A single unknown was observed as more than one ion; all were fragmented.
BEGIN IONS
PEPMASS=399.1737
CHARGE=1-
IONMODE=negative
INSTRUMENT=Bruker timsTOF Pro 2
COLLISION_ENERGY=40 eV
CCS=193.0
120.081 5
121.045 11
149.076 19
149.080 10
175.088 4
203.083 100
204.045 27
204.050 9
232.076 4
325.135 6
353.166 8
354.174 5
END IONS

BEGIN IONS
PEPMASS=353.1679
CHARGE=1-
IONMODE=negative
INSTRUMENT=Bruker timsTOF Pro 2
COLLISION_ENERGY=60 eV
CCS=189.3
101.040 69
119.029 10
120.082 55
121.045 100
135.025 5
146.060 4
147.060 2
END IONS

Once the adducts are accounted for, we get 354.1755 from 399.1737 as [M+HCOO]-; 354.1752 from 353.1679 as [M-H]-.
FORMULA	C21H23FN2O2
FRAGMENTS	from the [M-H]- precursor, 146.060 C9H8NO-, 135.025 C8H4FO-, 121.045 C8H6F-, 120.082 C8H10N-, 119.029 C8H4F-
SMILES	Cc1cccc(C)c1NC(=O)CNC(=O)C1(c2cccc(F)c2)CCC1
NAME	N-(2,6-dimethylphenyl)-2-{[1-(3-fluorophenyl)cyclobutyl]formamido}acetamide
